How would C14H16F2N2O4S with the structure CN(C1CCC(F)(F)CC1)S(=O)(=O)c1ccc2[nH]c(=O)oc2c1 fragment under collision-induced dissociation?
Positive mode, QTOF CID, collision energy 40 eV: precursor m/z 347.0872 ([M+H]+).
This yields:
(134.024 100)
(197.986 48)
(150.019 37)
(106.029 18)
(162.030 16)
(140.107 15)
(91.054 13)
(99.061 10)
(78.034 4)
(79.055 3)
(199.984 3)
Ion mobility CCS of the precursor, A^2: 176.5
